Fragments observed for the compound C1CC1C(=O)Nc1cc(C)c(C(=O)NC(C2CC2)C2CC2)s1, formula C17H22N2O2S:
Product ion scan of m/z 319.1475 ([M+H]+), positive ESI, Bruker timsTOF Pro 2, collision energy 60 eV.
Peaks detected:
[
140.017,100
85.011,57
67.055,37
95.086,17
77.039,16
112.022,14
93.070,14
91.055,10
79.055,9
65.039,6
80.062,6
142.014,6
]
